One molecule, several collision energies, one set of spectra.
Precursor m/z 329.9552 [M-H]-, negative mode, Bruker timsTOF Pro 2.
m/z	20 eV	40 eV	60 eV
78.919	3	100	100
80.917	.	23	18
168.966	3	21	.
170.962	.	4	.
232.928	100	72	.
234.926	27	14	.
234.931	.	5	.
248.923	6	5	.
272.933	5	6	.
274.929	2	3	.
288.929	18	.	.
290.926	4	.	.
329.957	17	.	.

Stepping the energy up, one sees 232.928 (C7H6BrO2S-) lose its lead to 78.919 (Br-).
Which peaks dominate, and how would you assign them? 232.928 C7H6BrO2S-; 168.966 C7H6Br-; 78.919 Br-
What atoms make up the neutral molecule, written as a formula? C10H10BrN3O3S
Please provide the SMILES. Cc1ccc(Br)cc1S(=O)(=O)Nc1nonc1C
